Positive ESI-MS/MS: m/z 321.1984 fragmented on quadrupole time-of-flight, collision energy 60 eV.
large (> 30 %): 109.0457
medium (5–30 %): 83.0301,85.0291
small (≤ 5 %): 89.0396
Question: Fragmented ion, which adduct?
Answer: [M+H]+
Question: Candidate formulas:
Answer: C19H29O2P (+1.9 ppm), C18H25FN2O2 (+3.5 ppm), C11H22F2N8O (+8.3 ppm), C23H25F (-9.1 ppm), C17H33ClOS (-9.2 ppm); 21 CHNOPSFCl formulas within 10 ppm
Question: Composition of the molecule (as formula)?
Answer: C18H25FN2O2
Question: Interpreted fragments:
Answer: 109.0457 C7H6F+, 85.0291 C4H5O2+
Question: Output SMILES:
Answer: CCOC1CC1C(=O)NC1CCN(Cc2ccc(F)cc2)CC1
